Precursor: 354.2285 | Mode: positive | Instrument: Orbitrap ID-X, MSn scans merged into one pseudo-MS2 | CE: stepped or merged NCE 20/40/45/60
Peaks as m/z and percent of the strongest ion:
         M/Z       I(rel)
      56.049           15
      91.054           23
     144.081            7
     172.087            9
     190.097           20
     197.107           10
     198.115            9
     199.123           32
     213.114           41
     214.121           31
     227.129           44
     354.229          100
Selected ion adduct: [M+H]+
Mass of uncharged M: 353.2216
Best-matching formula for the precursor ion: C20H28N5O+
Peak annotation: 227.129 C13H15N4+; 213.114 C12H13N4+; 91.054 C7H7+
What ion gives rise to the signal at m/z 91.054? C7H7+
What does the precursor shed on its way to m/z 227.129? C7H13NO
What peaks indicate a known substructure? 91.054 = benzyl/tropylium
Elemental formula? C20H27N5O
Anyone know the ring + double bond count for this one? 10
Please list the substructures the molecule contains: amide; tertiary amine; benzene ring; piperidine
Proposed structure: CC1CCCCN1C(=O)CN1CCn2c(Cc3ccccc3)nnc2C1
